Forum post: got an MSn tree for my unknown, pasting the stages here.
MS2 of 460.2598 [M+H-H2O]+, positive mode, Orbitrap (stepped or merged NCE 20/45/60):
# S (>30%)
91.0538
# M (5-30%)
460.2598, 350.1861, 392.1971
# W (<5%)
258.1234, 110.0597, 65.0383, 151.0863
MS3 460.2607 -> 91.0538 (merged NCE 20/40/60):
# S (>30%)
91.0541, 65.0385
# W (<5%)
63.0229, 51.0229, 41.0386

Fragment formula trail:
C28H34N3O3+ -(C21H27N3O3)-> C7H7+
{"formula": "C28H35N3O4", "name": "1-ACETYL-N-BENZYL-4-(N-CYCLOPENTYL4-METHOXYBENZAMIDO)PIPERIDINE-4-CARBOXAMIDE", "smiles": "COc1ccc(C(=O)N(C2CCCC2)C2(C(=O)NCc3ccccc3)CCN(C(C)=O)CC2)cc1"}
